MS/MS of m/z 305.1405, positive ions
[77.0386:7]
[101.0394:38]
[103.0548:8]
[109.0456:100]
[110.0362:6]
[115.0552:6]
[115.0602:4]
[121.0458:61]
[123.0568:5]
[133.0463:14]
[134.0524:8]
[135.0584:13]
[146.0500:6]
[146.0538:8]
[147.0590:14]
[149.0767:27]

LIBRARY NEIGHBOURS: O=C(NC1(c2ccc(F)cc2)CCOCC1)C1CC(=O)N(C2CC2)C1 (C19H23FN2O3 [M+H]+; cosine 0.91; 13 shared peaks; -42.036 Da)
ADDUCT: [M+H]+
NEUTRAL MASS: 304.1336
FORMULA: C15H17FN4O2
FRAGMENTS: 149.0767 C10H10F+, 121.0458 C8H6F+, 109.0456 C7H6F+
DIAGNOSTIC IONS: 109.0456 = fluorobenzyl, 77.0386 = phenyl
SMILES: Cn1cc(C(=O)NC2(c3ccc(F)cc3)CCOCC2)nn1
INSTRUMENT: Bruker timsTOF Pro 2
COLLISION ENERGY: 60 eV
CCS: 262.3
